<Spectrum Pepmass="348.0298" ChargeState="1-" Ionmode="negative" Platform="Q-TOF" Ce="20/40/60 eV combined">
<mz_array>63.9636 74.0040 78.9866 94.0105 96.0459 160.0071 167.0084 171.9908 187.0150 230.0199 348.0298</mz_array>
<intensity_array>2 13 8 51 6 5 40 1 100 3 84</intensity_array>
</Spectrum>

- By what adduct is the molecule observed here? [M-H]-
- What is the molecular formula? C12H13F2N3O3S2
- Functional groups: amide, sulfone, thiophene, pyrazole
- Tentative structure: Cn1nc(C(F)F)c2cc(C(=O)NC3CCS(=O)(=O)C3)sc21
- Which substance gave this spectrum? 3-(difluoromethyl)-N-(1,1-dioxo-1lambda6-thiolan-3-yl)-1-methyl-1H-thieno[2,3-c]pyrazole-5-carboxamide
